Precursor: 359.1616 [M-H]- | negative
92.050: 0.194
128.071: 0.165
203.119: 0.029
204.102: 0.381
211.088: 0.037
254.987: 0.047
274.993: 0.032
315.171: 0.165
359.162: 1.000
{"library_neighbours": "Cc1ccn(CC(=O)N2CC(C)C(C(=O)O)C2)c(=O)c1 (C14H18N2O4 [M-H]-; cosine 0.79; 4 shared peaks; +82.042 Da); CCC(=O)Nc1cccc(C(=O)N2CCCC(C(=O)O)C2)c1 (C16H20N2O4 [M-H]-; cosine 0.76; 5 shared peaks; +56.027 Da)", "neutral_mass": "360.1685", "formula": "C19H24N2O5", "fragments": "315.171 C18H23N2O3-, 211.088 C13H11N2O-, 204.102 C12H14NO2-, 128.071 C6H10NO2-, 92.050 C6H6N-", "neutral_losses": "CO2 (carbon dioxide) to 315.171", "name": "1-[4-(oxane-3-amido)benzoyl]piperidine-4-carboxylic acid", "smiles": "O=C(O)C1CCN(C(=O)c2ccc(NC(=O)C3CCCOC3)cc2)CC1", "instrument": "Orbitrap ID-X", "collision_energy": "stepped or merged NCE 20/45/60"}
